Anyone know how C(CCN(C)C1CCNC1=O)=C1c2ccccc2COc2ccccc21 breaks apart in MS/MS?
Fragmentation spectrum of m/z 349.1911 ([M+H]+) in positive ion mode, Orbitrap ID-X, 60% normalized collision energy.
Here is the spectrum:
70.0650	9	C4H8N+
79.0541	20	C6H7+
91.0541	26	C7H7+
95.0490	11	C6H7O+
107.0490	100	C7H7O+
115.0541	17	C9H7+
117.0697	22	C9H9+
129.0697	12	C10H9+
141.0697	19	C11H9+
142.0776	9	C11H10+
165.0698	6	C13H9+
167.0854	5	C13H11+
178.0777	10	C14H10+
179.0854	8	C14H11+
192.0932	9	C15H12+
194.0725	11	C14H10O+
202.0775	20	C16H10+
207.0804	7	C15H11O+
219.0804	6	C16H11O+
220.0882	14	C16H12O+
